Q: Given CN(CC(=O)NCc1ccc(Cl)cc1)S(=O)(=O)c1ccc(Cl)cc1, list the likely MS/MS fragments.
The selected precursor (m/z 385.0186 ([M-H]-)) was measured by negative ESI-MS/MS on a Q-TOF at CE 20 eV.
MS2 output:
m/z | abundance
---: | ---:
174.963 | 1.00
385.019 | 0.51
194.038 | 0.38
203.990 | 0.32
321.057 | 0.27
126.012 | 0.16
250.020 | 0.13
111.001 | 0.06
278.015 | 0.05
Collision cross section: 185.3
